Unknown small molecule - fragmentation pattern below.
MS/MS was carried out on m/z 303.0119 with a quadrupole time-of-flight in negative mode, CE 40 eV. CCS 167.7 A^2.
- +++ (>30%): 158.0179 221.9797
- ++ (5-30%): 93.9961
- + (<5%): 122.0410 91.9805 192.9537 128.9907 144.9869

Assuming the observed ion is [M-H]-, M is 303.0119 + 1.0073 = 304.0192 Da.
Accurate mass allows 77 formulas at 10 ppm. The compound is C10H10ClFN4O2S (-1.7 ppm, 7 rings plus double bonds).
Explained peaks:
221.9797 C7H6ClFNO2S-, loss of C3H3N3
93.9961 CH4NO2S-, loss of C9H5ClFN3
Q: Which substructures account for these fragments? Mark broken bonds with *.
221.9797 *N(C)S(=O)(=O)c1cc(F)cc(Cl)c1
93.9961 *N(C)S(*)(=O)=O
Spectrum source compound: c1(Cl)cc(F)cc(S(=O)(=O)N(C)Cc2nnc[nH]2)c1, C10H10ClFN4O2S.
